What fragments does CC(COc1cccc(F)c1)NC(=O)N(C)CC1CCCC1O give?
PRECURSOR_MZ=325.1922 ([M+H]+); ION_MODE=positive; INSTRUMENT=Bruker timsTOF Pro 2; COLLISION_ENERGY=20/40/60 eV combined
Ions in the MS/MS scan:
dominant (> 30 %) | 81.071 [C6H9+], 112.113 [C7H14N+], 130.124 [C7H16NO+], 307.183 [C17H24FN2O2+], 325.193 [C17H26FN2O3+]
intermediate (5–30 %) | 79.055, 88.040, 125.041 [C7H6FO+], 138.093, 156.103 [C8H14NO2+], 170.099 [C9H13FNO+]
minor (≤ 5 %) | 77.040, 153.073 [C9H10FO+], 195.150, 213.160 [C11H21N2O2+]
